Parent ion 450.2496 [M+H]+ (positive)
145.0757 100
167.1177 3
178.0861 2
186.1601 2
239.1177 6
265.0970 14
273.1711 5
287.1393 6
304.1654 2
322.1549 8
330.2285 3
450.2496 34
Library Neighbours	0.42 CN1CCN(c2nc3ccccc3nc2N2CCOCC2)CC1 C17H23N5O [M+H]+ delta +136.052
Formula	C25H31N5O3
Fragments	322.1549 C19H20N3O2+, 265.0970 C16H13N2O2+, 145.0757 C9H9N2+
Smiles	C1(C(N)=O)CCCN(CCCNC(=O)c2ccccc2OCc2cn3cc(C)ccc3n2)C1
Instrument	Orbitrap ID-X
Collision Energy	NCE 20
